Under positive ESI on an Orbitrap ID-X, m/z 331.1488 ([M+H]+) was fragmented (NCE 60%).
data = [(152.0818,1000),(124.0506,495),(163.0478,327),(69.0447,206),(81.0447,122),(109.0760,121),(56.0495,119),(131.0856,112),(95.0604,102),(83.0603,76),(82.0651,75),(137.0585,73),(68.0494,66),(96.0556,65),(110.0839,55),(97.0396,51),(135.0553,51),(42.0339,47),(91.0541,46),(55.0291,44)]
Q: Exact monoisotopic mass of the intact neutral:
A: 330.1416
Q: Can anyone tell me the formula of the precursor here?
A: C13H18F3N6O+
Q: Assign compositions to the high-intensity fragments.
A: 163.0478 C6H6F3N2+, 152.0818 C7H10N3O+, 124.0506 C5H6N3O+
Q: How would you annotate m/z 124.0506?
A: C5H6N3O+
Q: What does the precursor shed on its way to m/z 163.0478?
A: C7H12N4O
Q: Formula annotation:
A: C13H17F3N6O
Q: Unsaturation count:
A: 7
Q: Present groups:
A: urea; pyrazole; trifluoromethyl
Q: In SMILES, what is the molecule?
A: CCc1nn(C)cc1NC(=O)NCc1cc(C(F)(F)F)nn1C
Q: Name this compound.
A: 3-(3-ethyl-1-methyl-1H-pyrazol-4-yl)-1-{[1-methyl-3-(trifluoromethyl)-1H-pyrazol-5-yl]methyl}urea
